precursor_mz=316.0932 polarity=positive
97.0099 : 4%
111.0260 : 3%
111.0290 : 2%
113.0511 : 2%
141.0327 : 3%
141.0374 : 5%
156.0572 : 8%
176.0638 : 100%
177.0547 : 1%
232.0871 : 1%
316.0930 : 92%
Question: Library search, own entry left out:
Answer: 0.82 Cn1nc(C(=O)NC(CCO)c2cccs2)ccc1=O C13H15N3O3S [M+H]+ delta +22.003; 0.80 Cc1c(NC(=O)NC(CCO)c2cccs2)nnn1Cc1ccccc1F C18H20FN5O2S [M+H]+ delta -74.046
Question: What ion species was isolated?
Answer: [M+H]+
Question: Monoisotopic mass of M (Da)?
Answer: 315.0853
Question: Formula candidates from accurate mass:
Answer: C13H15F2N3O2S (+2.0 ppm), C14H18ClNO5 (-4.5 ppm), C10H19FNO7P (-7.6 ppm), C8H13F4N7S (-9.5 ppm); 52 CHNOPSFCl formulas within 10 ppm
Question: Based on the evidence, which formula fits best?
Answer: C13H15F2N3O2S
Question: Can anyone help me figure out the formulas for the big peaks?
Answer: 176.0638 C6H8F2N3O+; 156.0572 C6H7FN3O+; 141.0374 C7H9OS+; 111.0260 C6H7S+
Question: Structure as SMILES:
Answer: O=C(NC(CCO)c1cccs1)c1ccnn1CC(F)F
Question: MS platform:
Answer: Bruker timsTOF Pro 2
Question: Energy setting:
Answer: 20 eV
Question: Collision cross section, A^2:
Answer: 169.5
